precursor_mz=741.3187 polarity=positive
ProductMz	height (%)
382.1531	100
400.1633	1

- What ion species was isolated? [2M+Na]+
- What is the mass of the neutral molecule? 359.1634
- Which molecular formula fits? C22H21N3O2
- Top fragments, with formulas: 382.1531 C22H21N3NaO2+
- Instrument: Bruker timsTOF Pro 2
- Collision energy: stepped 20/40/60 eV
- CCS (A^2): 274.9
